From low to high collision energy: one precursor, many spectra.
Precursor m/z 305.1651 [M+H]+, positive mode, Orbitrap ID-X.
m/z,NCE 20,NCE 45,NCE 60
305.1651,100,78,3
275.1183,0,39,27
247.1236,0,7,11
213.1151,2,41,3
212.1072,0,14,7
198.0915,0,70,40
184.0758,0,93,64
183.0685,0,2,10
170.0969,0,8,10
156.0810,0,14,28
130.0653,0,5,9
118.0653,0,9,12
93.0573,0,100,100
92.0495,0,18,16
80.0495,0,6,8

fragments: 275.1183 C18H15N2O+, 247.1236 C17H15N2+, 213.1151 C14H15NO+, 212.1072 C14H14NO+, 198.0915 C13H12NO+, 184.0758 C12H10NO+, 183.0685 C12H9NO+, 170.0969 C12H12N+
formula: C20H20N2O
smiles: CCC1CC(=Cc2cccnc2)C(=O)C(=Cc2cccnc2)C1
